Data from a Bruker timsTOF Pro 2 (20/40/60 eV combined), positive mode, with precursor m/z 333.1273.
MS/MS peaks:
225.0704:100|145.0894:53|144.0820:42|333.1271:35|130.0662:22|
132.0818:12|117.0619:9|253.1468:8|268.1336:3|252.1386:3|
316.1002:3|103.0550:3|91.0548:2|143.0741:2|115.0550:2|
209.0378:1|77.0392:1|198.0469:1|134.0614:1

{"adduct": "[M+H]+", "formula": "C17H20N2O3S", "fragments": "225.0704 C10H13N2O2S+, 145.0894 C10H11N+, 144.0820 C10H10N+", "rdbe": "9", "smiles": "Cc1cccc(OCCN2CCc3cc(S(N)(=O)=O)ccc32)c1", "name": "1-[2-(3-methylphenoxy)ethyl]-2,3-dihydro-1H-indole-5-sulfonamide"}
